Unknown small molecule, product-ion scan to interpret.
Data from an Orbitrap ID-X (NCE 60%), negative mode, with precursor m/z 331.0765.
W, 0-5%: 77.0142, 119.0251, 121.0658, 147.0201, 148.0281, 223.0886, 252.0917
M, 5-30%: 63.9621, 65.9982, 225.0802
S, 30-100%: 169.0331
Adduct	[M-H]-
Formula	C16H16N2O4S
Smiles	CCc1ccc(S(=O)(=O)Nc2ccc3c(c2)oc(=O)n3C)cc1
Name	4-ETHYL-N-(3-METHYL-2-OXO-2,3-DIHYDRO-1,3-BENZOXAZOL-6-YL)BENZENE-1-SULFONAMIDE
